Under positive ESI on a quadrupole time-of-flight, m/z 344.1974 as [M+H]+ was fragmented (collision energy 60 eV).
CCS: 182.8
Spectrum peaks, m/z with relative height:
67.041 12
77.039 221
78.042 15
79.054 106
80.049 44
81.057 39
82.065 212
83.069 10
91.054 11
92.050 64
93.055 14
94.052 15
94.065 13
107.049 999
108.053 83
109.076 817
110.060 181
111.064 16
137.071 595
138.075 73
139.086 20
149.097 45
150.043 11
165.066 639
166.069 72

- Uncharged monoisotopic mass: 343.1896
- The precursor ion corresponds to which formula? C19H26N3O3+
- For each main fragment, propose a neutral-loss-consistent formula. 165.066 C8H9N2O2+, 137.071 C7H9N2O+, 110.060 C6H8NO+, 109.076 C6H9N2+, 107.049 C7H7O+, 82.065 C5H8N+, 79.054 C6H7+, 77.039 C6H5+
- m/z 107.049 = C7H7O+
- Identify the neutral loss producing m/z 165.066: C11H17NO
- Any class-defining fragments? 77.039 = phenyl
- MolecularFormula: C19H25N3O3
- RDB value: 9
- Which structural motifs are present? urea; benzene ring; pyridine
- Canonical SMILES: N(C(=O)N(C)Cc1cccc(OC(C)C)c1)c1c(C)ccn(C)c1=O
